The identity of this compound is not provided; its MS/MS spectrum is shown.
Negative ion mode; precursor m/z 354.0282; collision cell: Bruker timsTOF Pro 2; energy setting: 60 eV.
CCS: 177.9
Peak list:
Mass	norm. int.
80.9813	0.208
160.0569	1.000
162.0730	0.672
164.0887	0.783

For [M-H]- the neutral molecule weighs 354.0282 + 1.0073 = 355.0355.
Taking C15H14FNO4S2 from the 130 candidates at 10 ppm (+1.8 ppm error, RDBE 9).
Fragment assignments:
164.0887 C10H11FN-, loss of C5H2O4S2
162.0730 C10H9FN-, loss of C5H4O4S2
Substructures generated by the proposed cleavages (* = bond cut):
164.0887 *N1CCCc2cc(C)cc(F)c21
162.0730 *N1CCCc2cc(C)cc(F)c21
The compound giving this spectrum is 5-[(8-fluoro-6-methyl-1,2,3,4-tetrahydroquinolin-1-yl)sulfonyl]thiophene-3-carboxylic acid, C15H14FNO4S2, SMILES Cc1cc(F)c2c(c1)CCCN2S(=O)(=O)c1cc(C(=O)O)cs1.
